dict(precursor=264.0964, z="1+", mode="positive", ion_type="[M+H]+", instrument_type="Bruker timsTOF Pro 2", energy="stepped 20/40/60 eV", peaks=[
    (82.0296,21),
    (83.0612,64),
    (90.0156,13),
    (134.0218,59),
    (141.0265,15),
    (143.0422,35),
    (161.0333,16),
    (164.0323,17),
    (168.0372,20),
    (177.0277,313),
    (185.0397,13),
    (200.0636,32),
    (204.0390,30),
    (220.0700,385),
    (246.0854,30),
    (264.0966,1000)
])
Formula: C10H12F3N3O2
Smiles: COc1cc(C(F)(F)F)nc(N2CCOCC2)n1
Name: 4-[4-methoxy-6-(trifluoromethyl)pyrimidin-2-yl]morpholine
